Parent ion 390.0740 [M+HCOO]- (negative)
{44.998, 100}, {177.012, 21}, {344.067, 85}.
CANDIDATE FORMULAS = C14H14F3N3O2S (-0.2 ppm), C13H16ClF4NO3 (+0.9 ppm), C10H18Cl2FN5O3 (-3.7 ppm); 49 CHNOPSFCl formulas within 5 ppm
FORMULA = C14H14F3N3O2S
FRAGMENTS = 344.067 C14H13F3N3O2S-
SMILES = CC(Cn1nc(-c2cccs2)ccc1=O)C(=O)NCC(F)(F)F
INSTRUMENT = Orbitrap ID-X
COLLISION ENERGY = 15% (normalized)
